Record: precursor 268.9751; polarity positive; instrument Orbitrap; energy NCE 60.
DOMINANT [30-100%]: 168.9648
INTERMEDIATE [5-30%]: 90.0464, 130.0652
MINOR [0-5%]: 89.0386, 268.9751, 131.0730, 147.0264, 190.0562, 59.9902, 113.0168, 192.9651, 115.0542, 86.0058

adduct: [M+H]+
precursor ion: C10H10BrN2S+
formula: C10H9BrN2S
class: Organoheterocyclic compounds > Azoles > Thiazoles
smiles: Nc1ncc(Cc2ccc(Br)cc2)s1
